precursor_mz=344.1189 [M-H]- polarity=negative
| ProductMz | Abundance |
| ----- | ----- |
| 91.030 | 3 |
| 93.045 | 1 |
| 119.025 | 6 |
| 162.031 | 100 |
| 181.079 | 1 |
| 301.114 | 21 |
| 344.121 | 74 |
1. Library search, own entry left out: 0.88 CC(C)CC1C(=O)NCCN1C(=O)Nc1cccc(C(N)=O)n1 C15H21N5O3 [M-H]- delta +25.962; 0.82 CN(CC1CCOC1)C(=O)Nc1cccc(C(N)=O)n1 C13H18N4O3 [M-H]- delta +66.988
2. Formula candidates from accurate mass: C16H19N5O2S (+0.7 ppm), C18H20ClN3O2 (+5.1 ppm), C18H17F2N3O2 (-7.8 ppm); 65 CHNOPSFCl formulas within 10 ppm
3. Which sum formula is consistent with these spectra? C16H19N5O2S
4. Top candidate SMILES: NC(=O)c1cccc(NC(=O)N2CCN(Cc3ccsc3)CC2)n1
5. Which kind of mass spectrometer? Bruker timsTOF Pro 2
6. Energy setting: 20/40/60 eV combined
7. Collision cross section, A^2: 191.8
